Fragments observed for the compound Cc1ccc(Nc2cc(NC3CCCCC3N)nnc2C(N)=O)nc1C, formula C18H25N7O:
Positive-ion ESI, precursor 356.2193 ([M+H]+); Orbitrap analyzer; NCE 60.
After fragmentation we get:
DOMINANT, >30%	81.0699	98.0964	242.1040
INTERMEDIATE, 5-30%	56.0495	79.0542	124.0757	149.0710	159.0918	186.1028	239.1294	259.1305	322.1666
